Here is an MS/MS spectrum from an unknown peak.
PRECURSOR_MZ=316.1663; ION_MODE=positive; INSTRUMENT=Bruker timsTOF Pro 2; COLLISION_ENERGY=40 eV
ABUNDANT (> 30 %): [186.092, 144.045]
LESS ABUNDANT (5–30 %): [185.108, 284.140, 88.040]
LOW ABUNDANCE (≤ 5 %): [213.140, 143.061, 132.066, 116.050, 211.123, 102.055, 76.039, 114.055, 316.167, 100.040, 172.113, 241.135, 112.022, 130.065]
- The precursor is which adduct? [M+H]+
- Provide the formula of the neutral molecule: C17H21N3O3
- In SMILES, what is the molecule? CCCn1cc(C(=O)NC2CN(C(=O)OC)C2)c2ccccc21
